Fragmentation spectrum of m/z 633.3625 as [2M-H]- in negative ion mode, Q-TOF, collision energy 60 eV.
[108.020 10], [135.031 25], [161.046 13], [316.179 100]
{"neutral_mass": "317.1852", "formula": "C16H23N5O2", "smiles": "CC(CC1CCCC1)C(=O)NC(C)c1nnc2c(=O)[nH]ccn12"}
